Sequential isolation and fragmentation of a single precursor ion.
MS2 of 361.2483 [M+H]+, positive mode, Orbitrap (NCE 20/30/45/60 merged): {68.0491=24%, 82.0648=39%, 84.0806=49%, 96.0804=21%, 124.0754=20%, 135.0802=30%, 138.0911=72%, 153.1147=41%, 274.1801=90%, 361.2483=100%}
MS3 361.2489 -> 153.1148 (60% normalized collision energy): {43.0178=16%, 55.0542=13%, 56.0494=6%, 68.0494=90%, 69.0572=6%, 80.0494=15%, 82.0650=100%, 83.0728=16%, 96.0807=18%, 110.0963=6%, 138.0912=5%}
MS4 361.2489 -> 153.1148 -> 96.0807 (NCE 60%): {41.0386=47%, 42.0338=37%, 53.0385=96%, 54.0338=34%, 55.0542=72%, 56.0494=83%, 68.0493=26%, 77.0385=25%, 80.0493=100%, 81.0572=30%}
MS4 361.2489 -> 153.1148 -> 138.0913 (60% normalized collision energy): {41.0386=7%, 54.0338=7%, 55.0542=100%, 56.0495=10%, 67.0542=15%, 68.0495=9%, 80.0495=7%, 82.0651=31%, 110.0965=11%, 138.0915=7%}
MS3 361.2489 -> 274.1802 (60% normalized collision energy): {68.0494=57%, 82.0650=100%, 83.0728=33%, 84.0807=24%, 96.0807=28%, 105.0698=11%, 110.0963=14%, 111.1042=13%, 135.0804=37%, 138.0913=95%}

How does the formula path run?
C21H33N2O3+ -(C12H18NO2)-> C9H15NO+ -(C3H5O)-> C6H10N+
C21H33N2O3+ -(C12H18NO2)-> C9H15NO+ -(CH3)-> C8H12NO+
C21H33N2O3+ -(C4H9NO)-> C17H24NO2+
Question: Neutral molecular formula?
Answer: C21H32N2O3
Question: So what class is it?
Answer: Piperidines / N-acylpiperidines
Question: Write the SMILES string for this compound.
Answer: Cc1cc(C)cc(OCC(=O)N2CCCCC2CCN2CCOCC2)c1
